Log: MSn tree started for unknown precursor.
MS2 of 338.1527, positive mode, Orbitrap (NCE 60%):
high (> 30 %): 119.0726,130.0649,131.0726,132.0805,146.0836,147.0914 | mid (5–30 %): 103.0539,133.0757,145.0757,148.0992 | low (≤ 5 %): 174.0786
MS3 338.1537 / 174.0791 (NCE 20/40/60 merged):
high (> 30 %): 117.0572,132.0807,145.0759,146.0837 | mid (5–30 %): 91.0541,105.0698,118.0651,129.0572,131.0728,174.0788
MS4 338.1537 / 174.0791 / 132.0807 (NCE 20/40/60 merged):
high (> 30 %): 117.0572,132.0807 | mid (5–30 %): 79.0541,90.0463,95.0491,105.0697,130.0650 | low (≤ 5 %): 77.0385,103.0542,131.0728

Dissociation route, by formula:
C16H24N3O3S+, minus C6H14NO2S gives C10H10N2O+, minus CNO gives C9H10N+
{"adduct": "[M+H]+", "formula": "C16H23N3O3S", "name": "N-(cyclobutylmethyl)-5-methanesulfonamido-1,2,3,4-tetrahydroisoquinoline-2-carboxamide", "smiles": "CS(=O)(=O)Nc1cccc2c1CCN(C(=O)NCC1CCC1)C2"}
